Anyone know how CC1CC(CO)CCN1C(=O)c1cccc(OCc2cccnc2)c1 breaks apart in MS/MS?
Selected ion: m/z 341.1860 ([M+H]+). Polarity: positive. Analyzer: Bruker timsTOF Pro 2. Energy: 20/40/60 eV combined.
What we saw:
mass/charge  Relative intensity %
92.0507  20
93.0584  12
112.1129  2
154.0663  3
156.0818  13
184.0767  9
212.0718  100
341.1868  48
